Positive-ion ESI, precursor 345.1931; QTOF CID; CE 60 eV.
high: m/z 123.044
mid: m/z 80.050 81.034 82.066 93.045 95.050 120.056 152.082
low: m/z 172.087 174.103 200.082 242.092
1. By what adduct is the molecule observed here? [M+H]+
2. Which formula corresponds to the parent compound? C18H24N4O3
3. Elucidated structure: COCc1nccc(N2CCC(NC(=O)c3cc(C)oc3C)CC2)n1
